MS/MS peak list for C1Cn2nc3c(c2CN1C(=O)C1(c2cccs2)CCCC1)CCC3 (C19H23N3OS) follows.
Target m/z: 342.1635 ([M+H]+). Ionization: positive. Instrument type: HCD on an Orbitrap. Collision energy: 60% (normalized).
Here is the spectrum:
151.057 100 C9H11S+
97.010 55 C5H5S+
67.054 39 C5H7+
121.076 23 C7H9N2+
135.092 14 C8H11N2+
106.065 11 C7H8N+
190.097 10 C10H12N3O+
85.010 10 C4H5S+
